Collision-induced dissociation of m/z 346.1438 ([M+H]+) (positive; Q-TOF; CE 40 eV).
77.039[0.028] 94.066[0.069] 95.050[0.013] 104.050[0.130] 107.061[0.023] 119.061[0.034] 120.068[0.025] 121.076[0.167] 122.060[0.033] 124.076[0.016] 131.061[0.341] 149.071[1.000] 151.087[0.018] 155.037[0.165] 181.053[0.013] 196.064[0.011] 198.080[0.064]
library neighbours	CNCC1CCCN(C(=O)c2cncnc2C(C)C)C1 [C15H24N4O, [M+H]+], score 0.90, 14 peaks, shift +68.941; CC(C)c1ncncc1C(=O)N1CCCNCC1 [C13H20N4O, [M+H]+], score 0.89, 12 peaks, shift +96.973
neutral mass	345.1356
formula	C17H20ClN5O
fragments	155.037 C7H8ClN2+, 149.071 C8H9N2O+, 131.061 C8H7N2+, 121.076 C7H9N2+, 104.050 C7H6N+
smiles	CC(C)c1ncncc1C(=O)N1CCN(c2ccc(Cl)cn2)CC1
